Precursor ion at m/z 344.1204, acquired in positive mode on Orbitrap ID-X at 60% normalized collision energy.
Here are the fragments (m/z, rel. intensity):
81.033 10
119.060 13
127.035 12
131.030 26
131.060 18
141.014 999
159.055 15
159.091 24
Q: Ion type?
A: [M+H]+
Q: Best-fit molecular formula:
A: C18H15F2N3O2
Q: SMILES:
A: Cc1c(NC(=O)c2cc(F)cc(F)c2)c(=O)n(-c2ccccc2)n1C
